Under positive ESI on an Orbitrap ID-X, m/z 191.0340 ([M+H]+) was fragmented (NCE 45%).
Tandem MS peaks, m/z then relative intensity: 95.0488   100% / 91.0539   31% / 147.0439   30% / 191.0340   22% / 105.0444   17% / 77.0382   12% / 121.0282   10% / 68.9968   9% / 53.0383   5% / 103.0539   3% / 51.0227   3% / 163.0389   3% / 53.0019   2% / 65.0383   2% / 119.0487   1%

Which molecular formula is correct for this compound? C10H6O4
Structure, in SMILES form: O=C(O)c1cc(=O)c2ccccc2o1
Name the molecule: chromocarb
